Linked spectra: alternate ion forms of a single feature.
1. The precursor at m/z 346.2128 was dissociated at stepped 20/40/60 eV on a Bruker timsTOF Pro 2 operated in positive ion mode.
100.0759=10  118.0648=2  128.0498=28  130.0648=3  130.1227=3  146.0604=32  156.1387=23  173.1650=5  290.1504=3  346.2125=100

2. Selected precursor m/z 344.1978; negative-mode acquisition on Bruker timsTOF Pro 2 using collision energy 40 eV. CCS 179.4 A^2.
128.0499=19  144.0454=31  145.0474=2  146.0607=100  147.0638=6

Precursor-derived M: 345.2055 from 346.2128 as [M+H]+, 345.2051 from 344.1978 as [M-H]-.
Which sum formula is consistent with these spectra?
C19H27N3O3
Which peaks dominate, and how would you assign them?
from the [M+H]+ precursor, 173.1650 C9H21N2O+; 156.1387 C9H18NO+; 146.0604 C9H8NO+; 128.0498 C9H6N+; 100.0759 C5H10NO+
Any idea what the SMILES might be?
C1CN(CC(C)C)CC(CNC(=O)C2CC(=O)Nc3ccccc32)O1
